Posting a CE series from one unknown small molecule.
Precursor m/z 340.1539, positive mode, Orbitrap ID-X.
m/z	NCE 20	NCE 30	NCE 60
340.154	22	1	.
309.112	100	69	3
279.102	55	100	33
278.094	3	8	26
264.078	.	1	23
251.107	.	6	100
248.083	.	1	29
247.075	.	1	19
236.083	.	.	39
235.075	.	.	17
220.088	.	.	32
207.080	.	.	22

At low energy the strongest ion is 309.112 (C19H17O4+), but at high energy 251.107 (C17H15O2+) outgrows it.
- How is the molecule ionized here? [M+H]+
- Note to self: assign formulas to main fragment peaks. 309.112 C19H17O4+; 279.102 C18H15O3+; 278.094 C18H14O3+; 264.078 C17H12O3+; 251.107 C17H15O2+; 248.083 C17H12O2+; 247.075 C17H11O2+; 236.083 C16H12O2+
- Elemental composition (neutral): C20H21NO4
- Which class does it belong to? Aporphines
- Molecular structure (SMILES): COc1cc2c(cc1OC)-c1c3c(cc4c1C(C2)N(C)CC4)OCO3
- Proper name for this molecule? L-dicentrine
